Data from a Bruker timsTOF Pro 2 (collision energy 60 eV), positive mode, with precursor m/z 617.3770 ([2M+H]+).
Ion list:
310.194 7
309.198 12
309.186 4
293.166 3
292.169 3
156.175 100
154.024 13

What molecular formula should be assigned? C15H24N4O3
Major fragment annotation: 156.175 C10H22N+, 154.024 C5H4N3O3+
Molecular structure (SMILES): CC(C)CCC1CCN(C(=O)c2[nH]c(=O)[nH]c(=O)c2N)CC1
